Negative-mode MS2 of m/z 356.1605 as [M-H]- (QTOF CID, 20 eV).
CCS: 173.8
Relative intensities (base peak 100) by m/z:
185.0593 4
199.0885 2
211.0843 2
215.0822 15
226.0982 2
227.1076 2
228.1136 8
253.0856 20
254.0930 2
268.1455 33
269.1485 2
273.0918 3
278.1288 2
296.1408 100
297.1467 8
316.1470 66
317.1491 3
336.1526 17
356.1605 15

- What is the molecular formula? C17H22F3N3O2
- Detected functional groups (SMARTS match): amide, lactam, aniline nitrogen, benzene ring, trifluoromethyl
- Top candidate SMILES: CC(C)N(CC(F)(F)F)C(=O)CN1CC(C)C(=O)Nc2ccccc21
